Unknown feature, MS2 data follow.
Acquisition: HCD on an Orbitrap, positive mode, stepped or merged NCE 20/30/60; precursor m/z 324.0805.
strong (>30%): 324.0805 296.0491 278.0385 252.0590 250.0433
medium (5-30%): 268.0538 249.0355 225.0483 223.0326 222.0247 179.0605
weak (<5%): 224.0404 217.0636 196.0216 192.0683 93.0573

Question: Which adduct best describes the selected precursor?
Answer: [M+H]+
Question: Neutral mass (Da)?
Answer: 323.0728
Question: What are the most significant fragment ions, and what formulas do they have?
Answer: 296.0491 C15H10N3O2S+, 278.0385 C15H8N3OS+, 268.0538 C14H10N3OS+, 252.0590 C14H10N3S+, 250.0433 C14H8N3S+
Question: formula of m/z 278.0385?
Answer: C15H8N3OS+
Question: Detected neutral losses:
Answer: C2H4 (ethylene) to 296.0491, C2H6O (ethanol) to 278.0385, C3H6O2 (C3H6O2 (methyl acetate or propionic acid)) to 250.0433
Question: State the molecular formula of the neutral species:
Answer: C17H13N3O2S
Question: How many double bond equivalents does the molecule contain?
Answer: 13
Question: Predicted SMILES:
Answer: CCOC(=O)c1sc2nccc3c2c1N=CN3c1ccccc1
